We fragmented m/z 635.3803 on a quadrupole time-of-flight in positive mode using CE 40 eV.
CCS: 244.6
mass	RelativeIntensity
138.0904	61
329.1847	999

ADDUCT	[2M+Na]+
FORMULA	C17H26N2O3
SMILES	COc1cccc(CC(C)NC(=O)N2CCC(C)C2CO)c1
